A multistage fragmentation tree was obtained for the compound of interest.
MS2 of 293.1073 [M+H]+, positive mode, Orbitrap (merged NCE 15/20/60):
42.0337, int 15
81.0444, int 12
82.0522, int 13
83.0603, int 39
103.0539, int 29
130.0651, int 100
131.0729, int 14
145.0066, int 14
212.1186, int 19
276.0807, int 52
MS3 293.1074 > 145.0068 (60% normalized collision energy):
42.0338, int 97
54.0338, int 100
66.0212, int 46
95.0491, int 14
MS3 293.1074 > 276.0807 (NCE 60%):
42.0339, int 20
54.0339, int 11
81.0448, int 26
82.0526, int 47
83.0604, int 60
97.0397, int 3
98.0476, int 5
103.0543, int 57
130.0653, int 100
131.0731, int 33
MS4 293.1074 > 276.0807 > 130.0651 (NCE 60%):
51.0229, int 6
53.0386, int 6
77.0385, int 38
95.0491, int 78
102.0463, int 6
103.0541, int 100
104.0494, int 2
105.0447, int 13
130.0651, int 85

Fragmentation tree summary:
C13H17N4O2S+ -(C9H12N2)-> C4H5N2O2S+
C13H17N4O2S+ -(H3N)-> C13H14N3O2S+ -(C4H6N2O2S)-> C9H8N+
formula: C13H16N4O2S
smiles: Cn1cnc(S(=O)(=O)NC2Cc3ccccc3C2N)c1
name: N-[(1R,2R)-1-amino-2,3-dihydro-1H-inden-2-yl]-1-methyl-1H-imidazole-4-sulfonamide
